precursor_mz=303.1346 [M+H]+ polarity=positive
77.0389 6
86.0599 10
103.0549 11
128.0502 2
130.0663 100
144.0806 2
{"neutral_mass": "302.1267", "candidate_formulas": "C16H18N2O4 (+2.2 ppm), C10H20F2N2O6 (-5.4 ppm), C12H24ClFO5 (-7.6 ppm), C15H21F2O2P (+8.6 ppm); 40 CHNOPSFCl formulas within 10 ppm", "formula": "C16H18N2O4", "precursor_ion": "C16H19N2O4+", "fragments": "130.0663 C9H8N+; 86.0599 C4H8NO+; 77.0389 C6H5+", "diagnostic_ions": "77.0389 = phenyl", "rdbe": "9", "smiles": "O=C(O)C1COCCN1C(=O)CCc1ccc2[nH]ccc2c1", "name": "4-[3-(1H-indol-5-yl)propanoyl]morpholine-3-carboxylic acid", "instrument": "Bruker timsTOF Pro 2", "collision_energy": "60 eV", "ccs": "169.7"}
